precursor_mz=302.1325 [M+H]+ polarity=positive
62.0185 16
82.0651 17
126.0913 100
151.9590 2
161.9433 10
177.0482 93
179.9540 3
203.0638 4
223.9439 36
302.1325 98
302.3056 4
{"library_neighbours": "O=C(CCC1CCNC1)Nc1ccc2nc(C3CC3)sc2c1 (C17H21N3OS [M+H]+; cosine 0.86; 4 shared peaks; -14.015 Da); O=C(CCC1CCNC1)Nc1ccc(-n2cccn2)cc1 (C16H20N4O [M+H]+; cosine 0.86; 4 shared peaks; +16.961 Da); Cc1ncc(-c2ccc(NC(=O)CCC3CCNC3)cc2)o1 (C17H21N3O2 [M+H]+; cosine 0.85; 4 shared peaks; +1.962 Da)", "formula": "C16H19N3OS", "precursor_ion": "C16H20N3OS+", "fragments": "177.0482 C9H9N2S+; 126.0913 C7H12NO+; 82.0651 C5H8N+", "smiles": "O=C(CCC1CCNC1)Nc1ccc(-c2nccs2)cc1", "instrument": "Orbitrap ID-X", "collision_energy": "20% (normalized)"}
